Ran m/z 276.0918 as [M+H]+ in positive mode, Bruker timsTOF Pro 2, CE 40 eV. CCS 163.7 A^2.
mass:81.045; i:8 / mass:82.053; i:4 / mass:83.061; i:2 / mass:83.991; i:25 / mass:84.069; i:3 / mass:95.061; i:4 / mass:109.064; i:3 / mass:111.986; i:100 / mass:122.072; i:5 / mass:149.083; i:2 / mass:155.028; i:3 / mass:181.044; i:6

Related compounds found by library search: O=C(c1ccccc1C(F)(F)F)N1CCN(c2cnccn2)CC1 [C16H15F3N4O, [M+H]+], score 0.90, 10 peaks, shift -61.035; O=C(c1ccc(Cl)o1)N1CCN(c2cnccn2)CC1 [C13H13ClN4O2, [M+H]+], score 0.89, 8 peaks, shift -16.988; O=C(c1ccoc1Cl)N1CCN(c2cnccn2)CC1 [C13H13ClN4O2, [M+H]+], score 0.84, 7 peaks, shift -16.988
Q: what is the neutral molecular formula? C12H13N5OS
Identified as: 2-[4-(1,3-thiazole-5-carbonyl)piperazin-1-yl]pyrazine
Suggested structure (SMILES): O=C(c1cncs1)N1CCN(c2cnccn2)CC1
